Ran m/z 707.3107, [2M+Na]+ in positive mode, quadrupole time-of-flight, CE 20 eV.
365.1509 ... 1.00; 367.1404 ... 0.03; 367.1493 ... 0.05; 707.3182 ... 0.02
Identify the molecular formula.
C16H26N2O4S
Best-matching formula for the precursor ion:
C32H52N4NaO8S2+
